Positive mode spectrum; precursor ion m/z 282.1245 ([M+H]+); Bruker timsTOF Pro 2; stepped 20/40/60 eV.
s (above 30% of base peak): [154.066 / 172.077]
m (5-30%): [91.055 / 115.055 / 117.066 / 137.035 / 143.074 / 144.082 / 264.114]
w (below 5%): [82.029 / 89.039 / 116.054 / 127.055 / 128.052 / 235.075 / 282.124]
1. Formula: C16H15N3O2
2. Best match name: 1-ethyl-N-(4-hydroxypyridin-3-yl)-1H-indole-2-carboxamide
3. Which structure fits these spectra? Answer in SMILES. CCn1c(C(=O)Nc2cnccc2O)cc2ccccc21
